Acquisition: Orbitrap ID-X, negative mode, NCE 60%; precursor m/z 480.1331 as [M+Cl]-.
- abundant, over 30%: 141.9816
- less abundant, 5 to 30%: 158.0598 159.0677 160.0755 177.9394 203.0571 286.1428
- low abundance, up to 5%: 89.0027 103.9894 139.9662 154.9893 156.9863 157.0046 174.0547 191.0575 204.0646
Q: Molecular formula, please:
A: C24H28ClNO5
Q: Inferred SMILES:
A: COc1cc(C2C(C(=O)OC3CCCCC3)=C(C)NC3=C2C(=O)CCC3)cc(Cl)c1O
